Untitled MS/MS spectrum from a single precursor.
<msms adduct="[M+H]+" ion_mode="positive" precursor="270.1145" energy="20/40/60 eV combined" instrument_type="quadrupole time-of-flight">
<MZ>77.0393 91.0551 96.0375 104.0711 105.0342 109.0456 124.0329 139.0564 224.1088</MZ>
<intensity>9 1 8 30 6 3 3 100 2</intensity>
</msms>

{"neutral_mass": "269.1063", "fragments": "139.0564 C8H8FO+, 109.0456 C7H6F+, 104.0711 C4H10NO2+, 96.0375 C6H5F+", "formula": "C13H16FNO4", "rdbe": "6", "groups": "carboxylic acid, amide, methoxy, benzene ring, aryl fluoride", "smiles": "COc1ccc(CC(=O)NC(C)(C)C(=O)O)cc1F", "name": "2-[2-(3-fluoro-4-methoxyphenyl)acetamido]-2-methylpropanoic acid"}
